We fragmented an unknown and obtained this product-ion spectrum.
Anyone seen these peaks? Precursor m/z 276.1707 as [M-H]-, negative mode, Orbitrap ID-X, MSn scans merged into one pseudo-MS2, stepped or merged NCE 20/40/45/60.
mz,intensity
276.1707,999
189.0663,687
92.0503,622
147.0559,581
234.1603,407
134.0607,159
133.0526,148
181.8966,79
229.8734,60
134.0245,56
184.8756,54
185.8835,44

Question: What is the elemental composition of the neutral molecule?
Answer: C15H23N3O2
Question: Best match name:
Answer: N-Acetylprocainamide
Question: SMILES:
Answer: c1cc(C(=O)NCCN(CC)CC)ccc1NC(C)=O
